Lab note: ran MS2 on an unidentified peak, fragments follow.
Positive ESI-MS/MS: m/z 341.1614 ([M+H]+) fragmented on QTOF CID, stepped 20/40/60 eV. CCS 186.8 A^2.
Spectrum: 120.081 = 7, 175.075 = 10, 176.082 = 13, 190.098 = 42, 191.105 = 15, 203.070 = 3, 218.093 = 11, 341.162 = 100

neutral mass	340.1535
precursor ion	C18H21N4O3+
fragments	218.093 C11H12N3O2+, 190.098 C10H12N3O+, 176.082 C9H10N3O+, 120.081 C8H10N+
formula	C18H20N4O3
rdbe	11
groups	amide, methoxy, benzene ring, pyridine, pyrazole
smiles	COc1ccc(NC(=O)Cc2c(C)nc3c(c2C)c(=O)[nH]n3C)cc1
